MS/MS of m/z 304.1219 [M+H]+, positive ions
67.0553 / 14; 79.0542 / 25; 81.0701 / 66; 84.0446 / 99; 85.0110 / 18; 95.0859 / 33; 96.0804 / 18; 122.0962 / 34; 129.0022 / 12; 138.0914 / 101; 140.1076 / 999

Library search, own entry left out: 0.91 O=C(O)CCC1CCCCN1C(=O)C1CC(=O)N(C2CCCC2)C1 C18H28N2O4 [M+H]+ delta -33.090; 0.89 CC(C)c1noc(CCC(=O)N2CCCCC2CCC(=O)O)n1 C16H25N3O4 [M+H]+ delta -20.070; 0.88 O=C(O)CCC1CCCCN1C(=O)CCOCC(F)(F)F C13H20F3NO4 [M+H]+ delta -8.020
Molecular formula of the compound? C13H21NO5S
Precursor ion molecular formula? C13H22NO5S+
Major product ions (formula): 140.1076 C8H14NO+, 138.0914 C8H12NO+, 84.0446 C4H6NO+
What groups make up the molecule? carboxylic acid, amide, sulfone, piperidine
Identify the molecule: 3-[1-(1,1-dioxo-1lambda6-thiolane-3-carbonyl)piperidin-2-yl]propanoic acid
Inferred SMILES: O=C(O)CCC1CCCCN1C(=O)C1CCS(=O)(=O)C1
Instrument: Bruker timsTOF Pro 2
Which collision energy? 60 eV
CCS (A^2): 164.2
